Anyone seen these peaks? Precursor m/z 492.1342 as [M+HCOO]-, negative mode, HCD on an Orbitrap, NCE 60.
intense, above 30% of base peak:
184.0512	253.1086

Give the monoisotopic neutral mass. 447.1365. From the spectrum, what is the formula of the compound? C23H21N5O3S. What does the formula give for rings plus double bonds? 16. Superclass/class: Organoheterocyclic compounds > Diazinanes > Piperazines. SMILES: c1nc(N2CCN(C(=S)NCc3ccc4c(c3)OCO4)CC2)c2oc3ccccc3c2n1. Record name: Amuvatinib.
